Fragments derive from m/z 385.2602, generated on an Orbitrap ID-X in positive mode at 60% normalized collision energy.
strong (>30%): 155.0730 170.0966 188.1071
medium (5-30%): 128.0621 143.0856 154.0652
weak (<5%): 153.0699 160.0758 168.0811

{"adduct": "[M+H]+", "neutral_mass": "384.2525", "candidate_formulas": "C15H32N10S (-0.8 ppm), C22H32N4O2 (+1.0 ppm), C19H33FN4O3 (-1.9 ppm); 19 CHNOPSFCl formulas within 5 ppm", "formula": "C22H32N4O2", "smiles": "Cc1ccc(N2CCCC2)c(C(=O)NC2CCN(C3CCN(C)C3=O)CC2)c1"}
